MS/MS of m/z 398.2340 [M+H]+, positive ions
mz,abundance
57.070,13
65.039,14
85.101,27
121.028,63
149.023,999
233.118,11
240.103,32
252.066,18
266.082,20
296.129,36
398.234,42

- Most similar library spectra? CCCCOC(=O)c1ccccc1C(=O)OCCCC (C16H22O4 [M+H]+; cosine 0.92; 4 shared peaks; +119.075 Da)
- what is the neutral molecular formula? C24H31NO4
- Label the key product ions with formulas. 296.129 C18H18NO3+; 240.103 C15H14NO2+; 149.023 C8H5O3+; 121.028 C7H5O2+
- Is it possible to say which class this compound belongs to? Benzophenones
- Predicted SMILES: CCCCCCOC(=O)c1ccccc1C(=O)c1ccc(N(CC)CC)cc1O
- Identity: Diethylamino hydroxybenzoyl hexyl benzoate
- Instrument: Orbitrap ID-X
- Energy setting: merged NCE 20/30/60
